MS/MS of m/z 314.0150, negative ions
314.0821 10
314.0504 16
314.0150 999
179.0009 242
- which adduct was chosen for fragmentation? [M-H]-
- Calc. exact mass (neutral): 315.0233
- Determine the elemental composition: C15H10ClN3OS
- Top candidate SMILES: c1cccc(-c2nsc(NC(=O)c3ccccc3Cl)n2)c1
- MS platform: Orbitrap ID-X
- Energy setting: NCE 20
